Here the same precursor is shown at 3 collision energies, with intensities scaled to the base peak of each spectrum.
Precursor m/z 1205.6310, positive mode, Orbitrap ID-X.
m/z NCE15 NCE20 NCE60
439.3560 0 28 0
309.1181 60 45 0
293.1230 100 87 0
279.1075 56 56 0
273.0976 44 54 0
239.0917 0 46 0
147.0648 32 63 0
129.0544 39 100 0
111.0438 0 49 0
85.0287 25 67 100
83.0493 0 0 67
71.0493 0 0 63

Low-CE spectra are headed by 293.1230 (C12H21O8+); high-CE spectra are headed by 85.0287 (C4H5O2+).
1. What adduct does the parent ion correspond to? [M+H]+
2. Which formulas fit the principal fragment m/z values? 309.1181 C12H21O9+; 293.1230 C12H21O8+; 279.1075 C11H19O8+; 273.0976 C12H17O7+; 147.0648 C6H11O4+; 129.0544 C6H9O3+; 111.0438 C6H7O2+; 85.0287 C4H5O2+
3. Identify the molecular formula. C59H96O25
4. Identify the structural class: Lipids and lipid-like molecules > Prenol lipids
5. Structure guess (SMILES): C=C(C)C1CCC2(C(=O)OC3OC(COC4OC(CO)C(OC5OC(C)C(O)C(O)C5O)C(O)C4O)C(O)C(O)C3O)CCC3(C)C(CCC4C5(C)CCC(OC6OCC(O)C(O)C6OC6OC(C)C(O)C(O)C6O)C(C)(C)C5CCC43C)C12
6. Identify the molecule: Cussosaponin C
7. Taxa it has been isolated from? Pulsatilla chinensis, Neocussonia longipedicellata, among others
